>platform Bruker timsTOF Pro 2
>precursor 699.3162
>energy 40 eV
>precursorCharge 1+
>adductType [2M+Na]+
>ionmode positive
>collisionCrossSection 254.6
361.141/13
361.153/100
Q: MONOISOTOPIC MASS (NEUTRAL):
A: 338.1630
Q: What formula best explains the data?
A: C20H22N2O3
